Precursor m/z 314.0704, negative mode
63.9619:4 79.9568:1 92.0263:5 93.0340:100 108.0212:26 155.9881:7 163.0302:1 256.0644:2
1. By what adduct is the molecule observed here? [M-H]-
2. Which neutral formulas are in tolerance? C13H17NO6S (+0.1 ppm), C16H14ClN3O2 (+0.7 ppm), C14H13N5O2S (-4.2 ppm), C11H14ClF4N3O (+4.8 ppm); 26 CHNOPSFCl formulas within 5 ppm
3. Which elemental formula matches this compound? C13H17NO6S
4. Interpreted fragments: 155.9881 C6H4O3S-; 93.0340 C6H5O-; 92.0263 C6H4O-; 63.9619 O2S-
5. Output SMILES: CC1(NS(=O)(=O)c2ccc(OCC(=O)O)cc2)CCOC1
6. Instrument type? Orbitrap ID-X
7. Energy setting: NCE 60%
